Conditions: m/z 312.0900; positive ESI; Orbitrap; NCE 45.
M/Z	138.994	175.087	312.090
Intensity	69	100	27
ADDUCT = [M+H]+
NEUTRAL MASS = 311.0825
FRAGMENTS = 138.994 C7H4ClO+
FORMULA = C17H14ClN3O
RDBE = 12
GROUPS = amide, benzene ring, aryl chloride
SMILES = Cc1nc2ccc(NC(=O)c3ccc(Cl)cc3)cc2nc1C
